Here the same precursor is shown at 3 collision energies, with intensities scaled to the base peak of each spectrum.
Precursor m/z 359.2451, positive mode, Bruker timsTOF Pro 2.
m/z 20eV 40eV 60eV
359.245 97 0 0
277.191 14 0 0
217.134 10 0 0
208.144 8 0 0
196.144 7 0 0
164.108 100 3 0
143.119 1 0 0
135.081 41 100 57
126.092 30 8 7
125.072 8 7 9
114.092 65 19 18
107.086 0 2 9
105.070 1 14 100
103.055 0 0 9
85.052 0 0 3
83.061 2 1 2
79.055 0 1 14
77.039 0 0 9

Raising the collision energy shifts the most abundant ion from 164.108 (C10H14NO+) to 105.070 (C8H9+).
What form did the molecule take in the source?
[M+H]+
What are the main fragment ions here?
277.191 C16H25N2O2+, 217.134 C13H17N2O+, 164.108 C10H14NO+, 135.081 C9H11O+, 126.092 C7H12NO+, 114.092 C6H12NO+, 105.070 C8H9+, 79.055 C6H7+
Best-fit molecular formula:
C20H30N4O2
Give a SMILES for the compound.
CCN1CCOC(CNCc2cc(C)ccc2OC)C1c1nccn1C
